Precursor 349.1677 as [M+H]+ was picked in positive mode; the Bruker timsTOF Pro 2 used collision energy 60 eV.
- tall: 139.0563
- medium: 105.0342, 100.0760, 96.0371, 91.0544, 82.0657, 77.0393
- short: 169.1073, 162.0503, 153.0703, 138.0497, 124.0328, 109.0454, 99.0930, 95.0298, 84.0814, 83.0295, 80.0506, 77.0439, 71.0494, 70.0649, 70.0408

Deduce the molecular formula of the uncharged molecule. C17H21FN4O3
Canonical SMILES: COc1ccc(CCC(=O)N2CCC(O)(Cn3ccnn3)C2)cc1F
Name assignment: 3-(3-fluoro-4-methoxyphenyl)-1-{3-hydroxy-3-[(1H-1,2,3-triazol-1-yl)methyl]pyrrolidin-1-yl}propan-1-one
